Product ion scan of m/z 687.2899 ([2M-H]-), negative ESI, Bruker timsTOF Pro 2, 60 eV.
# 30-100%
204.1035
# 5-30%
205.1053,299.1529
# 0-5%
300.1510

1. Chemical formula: C17H20N4O4
2. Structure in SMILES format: CCCOc1cccc(C(=O)N2Cc3nnc(C)n3CC2C(=O)O)c1
